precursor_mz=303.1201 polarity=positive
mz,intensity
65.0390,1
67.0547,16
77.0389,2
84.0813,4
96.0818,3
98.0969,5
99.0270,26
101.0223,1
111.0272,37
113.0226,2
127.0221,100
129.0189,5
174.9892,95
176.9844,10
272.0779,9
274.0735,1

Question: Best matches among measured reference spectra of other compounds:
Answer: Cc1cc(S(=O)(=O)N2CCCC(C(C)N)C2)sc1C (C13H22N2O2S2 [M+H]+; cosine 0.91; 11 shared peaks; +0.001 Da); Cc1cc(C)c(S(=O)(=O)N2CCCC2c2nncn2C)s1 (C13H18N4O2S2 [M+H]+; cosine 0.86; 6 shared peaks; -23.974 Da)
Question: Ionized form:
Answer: [M+H]+
Question: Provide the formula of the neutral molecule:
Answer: C13H22N2O2S2
Question: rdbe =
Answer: 4
Question: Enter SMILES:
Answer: CNCC1CCN(S(=O)(=O)c2cc(C)c(C)s2)CC1
Question: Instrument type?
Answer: Bruker timsTOF Pro 2
Question: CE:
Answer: 40 eV
Question: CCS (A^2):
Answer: 169.5
